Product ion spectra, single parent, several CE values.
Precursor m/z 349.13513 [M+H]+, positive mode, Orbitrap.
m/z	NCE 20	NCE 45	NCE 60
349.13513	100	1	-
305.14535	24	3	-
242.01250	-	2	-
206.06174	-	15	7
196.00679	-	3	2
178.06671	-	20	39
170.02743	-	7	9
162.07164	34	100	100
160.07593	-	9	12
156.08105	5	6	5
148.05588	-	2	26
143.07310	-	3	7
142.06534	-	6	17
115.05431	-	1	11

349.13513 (C21H18FN2O2+) is most intense at low collision energy but is overtaken by 162.07164 (C10H9FN+) at high collision energy.
Fragments	305.14535 C20H18FN2+, 206.06174 C11H9FNO2+, 178.06671 C10H9FNO+, 162.07164 C10H9FN+, 160.07593 C10H10NO+, 148.05588 C9H7FN+, 142.06534 C10H8N+
Formula	C21H17FN2O2
Smiles	c1(Cc2ccc3ccccc3n2)c(C)n(CC(=O)O)c2ccc(F)cc12
